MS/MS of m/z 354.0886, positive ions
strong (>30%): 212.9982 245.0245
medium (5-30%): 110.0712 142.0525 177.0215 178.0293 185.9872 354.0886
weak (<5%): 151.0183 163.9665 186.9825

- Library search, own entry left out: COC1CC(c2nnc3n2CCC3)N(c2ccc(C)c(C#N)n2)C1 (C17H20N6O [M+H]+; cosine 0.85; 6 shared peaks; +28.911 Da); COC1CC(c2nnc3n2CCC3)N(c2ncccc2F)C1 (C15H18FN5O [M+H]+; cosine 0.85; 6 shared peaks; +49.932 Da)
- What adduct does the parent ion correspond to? [M+H]+
- Possible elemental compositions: C15H17Cl2N5O (+0.9 ppm), C10H19N5O5S2 (-4.1 ppm), C14H21Cl2NO5 (+4.7 ppm); 53 CHNOPSFCl formulas within 5 ppm
- Predicted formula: C15H17Cl2N5O
- Peak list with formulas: 245.0245 C10H11Cl2N2O+, 212.9982 C9H7Cl2N2+, 110.0712 C5H8N3+
- Product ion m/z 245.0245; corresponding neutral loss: C5H7N3
- Putative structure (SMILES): c1(N2CC(OC)CC2c2nnc3n2CCC3)ncc(Cl)cc1Cl
- Instrument: Orbitrap ID-X
- Which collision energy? stepped or merged NCE 20/30/60
